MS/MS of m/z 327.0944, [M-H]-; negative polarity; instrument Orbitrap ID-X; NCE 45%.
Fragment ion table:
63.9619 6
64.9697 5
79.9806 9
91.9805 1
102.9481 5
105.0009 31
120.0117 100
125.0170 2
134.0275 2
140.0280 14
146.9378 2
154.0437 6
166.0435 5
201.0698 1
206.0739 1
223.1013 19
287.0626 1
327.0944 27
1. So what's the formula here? C13H20N4O2S2
2. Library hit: N-{1-[2-(methylsulfanyl)pyrimidin-4-yl]piperidin-3-yl}cyclopropanesulfonamide
3. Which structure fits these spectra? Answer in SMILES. CSc1nccc(N2CCCC(NS(=O)(=O)C3CC3)C2)n1
